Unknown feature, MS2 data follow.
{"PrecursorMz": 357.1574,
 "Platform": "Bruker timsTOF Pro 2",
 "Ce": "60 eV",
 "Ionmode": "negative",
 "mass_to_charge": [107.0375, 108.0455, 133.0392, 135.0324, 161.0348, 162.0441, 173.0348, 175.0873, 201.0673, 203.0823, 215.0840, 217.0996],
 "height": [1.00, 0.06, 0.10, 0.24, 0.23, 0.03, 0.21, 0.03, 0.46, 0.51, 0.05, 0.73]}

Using [M-H]-, the arithmetic 357.1574 + 1.0073 gives 358.1647 Da for M.
My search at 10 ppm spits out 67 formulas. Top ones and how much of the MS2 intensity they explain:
C11H22N10O2S -0.3 ppm, 100%
C18H22N4O4 +1.6 ppm, 100%
C12H23N8O3P +4.5 ppm, 100%
Parsimony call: C18H22N4O4 (+1.6 ppm, RDBE 10) beats C11H22N10O2S, which covers the fragments equally but needs more heteroatom kinds.
Top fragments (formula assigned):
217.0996 C12H13N2O2-, loss of C6H8N2O2
215.0840 C12H11N2O2-, loss of C6H10N2O2
203.0823 C11H11N2O2-, loss of C7H10N2O2
201.0673 C11H9N2O2-, loss of C7H12N2O2
175.0873 C10H11N2O-, loss of C8H10N2O3
173.0348 C9H5N2O2-, loss of C9H16N2O2
161.0348 C8H5N2O2-, loss of C10H16N2O2
133.0392 C7H5N2O-, loss of C11H16N2O3
108.0455 C6H6NO-, loss of C12H15N3O3
Parts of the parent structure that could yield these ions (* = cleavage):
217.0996 *C1CCCCN1C(=O)c1ccc(O)nc1C
203.0823 *c1nc(O)ccc1C(=O)N1CCCCC1*
201.0673 *c1nc(O)ccc1C(=O)N1CCCCC1*
161.0348 *CN(*)C(=O)c1ccc(O)nc1C
Identity: 6-methyl-5-(2-{5-[(2R)-oxolan-2-yl]-1,3,4-oxadiazol-2-yl}piperidine-1-carbonyl)pyridin-2-ol, C18H22N4O4, structure Cc1nc(O)ccc1C(=O)N1CCCCC1c1nnc(C2CCCO2)o1.
Spatial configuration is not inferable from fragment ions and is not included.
